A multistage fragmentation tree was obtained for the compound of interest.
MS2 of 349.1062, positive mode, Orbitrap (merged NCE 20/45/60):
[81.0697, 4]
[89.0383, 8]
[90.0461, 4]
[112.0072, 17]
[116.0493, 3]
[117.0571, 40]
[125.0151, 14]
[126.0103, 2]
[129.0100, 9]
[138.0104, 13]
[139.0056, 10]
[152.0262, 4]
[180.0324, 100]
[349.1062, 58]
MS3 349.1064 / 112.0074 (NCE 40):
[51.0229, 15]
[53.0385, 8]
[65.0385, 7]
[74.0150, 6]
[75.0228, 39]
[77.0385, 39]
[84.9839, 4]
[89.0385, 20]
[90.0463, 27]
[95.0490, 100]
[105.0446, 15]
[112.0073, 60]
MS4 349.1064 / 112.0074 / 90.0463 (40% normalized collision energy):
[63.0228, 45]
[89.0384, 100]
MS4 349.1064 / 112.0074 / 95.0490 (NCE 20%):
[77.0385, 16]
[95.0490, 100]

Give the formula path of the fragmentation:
C16H18ClN4O3+, minus C10H13N4O3 gives C6H5Cl+
Question: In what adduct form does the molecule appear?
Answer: [M+H]+
Question: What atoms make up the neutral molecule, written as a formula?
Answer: C16H17ClN4O3
Question: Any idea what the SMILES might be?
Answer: O=C(NC1CCC(C(=O)O)CC1)c1cnnn1-c1ccccc1Cl
